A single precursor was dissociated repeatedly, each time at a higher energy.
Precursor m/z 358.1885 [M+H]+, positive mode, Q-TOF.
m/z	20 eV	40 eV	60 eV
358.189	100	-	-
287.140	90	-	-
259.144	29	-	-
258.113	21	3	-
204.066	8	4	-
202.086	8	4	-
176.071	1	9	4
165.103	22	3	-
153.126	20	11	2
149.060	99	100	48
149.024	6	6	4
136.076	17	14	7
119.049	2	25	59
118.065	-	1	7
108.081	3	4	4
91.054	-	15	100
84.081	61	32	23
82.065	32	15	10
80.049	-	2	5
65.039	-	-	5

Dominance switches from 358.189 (C18H24N5O3+) to 91.054 (C7H7+) across the collision energy range.
Assign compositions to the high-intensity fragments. 149.060 C9H9O2+; 136.076 C8H10NO+; 119.049 C8H7O+; 91.054 C7H7+; 84.081 C5H10N+; 82.065 C5H8N+. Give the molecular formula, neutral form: C18H23N5O3. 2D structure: Cc1c(C(=O)NC(C)c2ccc3c(c2)OCO3)nnn1C1CCNCC1.
